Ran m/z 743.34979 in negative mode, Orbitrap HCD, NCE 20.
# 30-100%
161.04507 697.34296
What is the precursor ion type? [M+HCOO]-
What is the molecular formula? C35H54O14
What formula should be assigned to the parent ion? C36H55O16-
Product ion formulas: 697.34296 C35H53O14-, 161.04507 C6H9O5-
Deduced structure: CC12CCC(OC3OC(CO)C(O)C(OC4OC(CO)C(O)C(O)C4O)C3O)CC1CCC1C2CCC2(C)C(=C3COC(=O)C3)CCC12O
